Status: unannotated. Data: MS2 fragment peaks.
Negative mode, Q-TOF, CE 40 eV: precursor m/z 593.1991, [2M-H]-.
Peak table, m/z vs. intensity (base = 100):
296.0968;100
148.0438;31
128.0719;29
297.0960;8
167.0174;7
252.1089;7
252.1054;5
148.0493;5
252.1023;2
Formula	C14H19NO4S
Name	1-(2-phenylethanesulfonyl)piperidine-3-carboxylic acid
Smiles	O=C(O)C1CCCN(S(=O)(=O)CCc2ccccc2)C1
